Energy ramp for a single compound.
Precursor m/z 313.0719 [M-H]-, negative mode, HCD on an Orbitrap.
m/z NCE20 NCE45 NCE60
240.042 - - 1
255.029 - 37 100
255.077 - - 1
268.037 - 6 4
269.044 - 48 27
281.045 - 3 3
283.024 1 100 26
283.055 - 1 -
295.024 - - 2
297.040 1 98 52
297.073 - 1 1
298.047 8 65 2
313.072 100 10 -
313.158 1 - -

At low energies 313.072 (C17H13O6-) dominates the spectrum; 255.029 (C14H7O5-) does so at high energies.
FORMULA: C17H14O6
SMILES: COc1cc(O)c2c(=O)cc(-c3ccc(O)c(OC)c3)oc2c1
NAME: Velutin
